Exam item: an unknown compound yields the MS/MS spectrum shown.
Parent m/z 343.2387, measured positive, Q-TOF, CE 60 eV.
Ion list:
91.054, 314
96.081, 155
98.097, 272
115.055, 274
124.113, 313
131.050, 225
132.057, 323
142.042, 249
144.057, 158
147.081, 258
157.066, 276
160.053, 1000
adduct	[M+H]+
precursor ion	C21H31N2O2+
fragments	160.053 C10H8O2+, 157.066 C11H9O+, 132.057 C9H8O+, 124.113 C8H14N+, 91.054 C7H7+
diagnostic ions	91.054 = benzyl/tropylium
formula	C21H30N2O2
groups	amide, methoxy, tertiary amine, benzene ring, pyrrolidine
smiles	CCN1CCCC1C1CCCN1C(=O)C1CC1c1ccc(OC)cc1
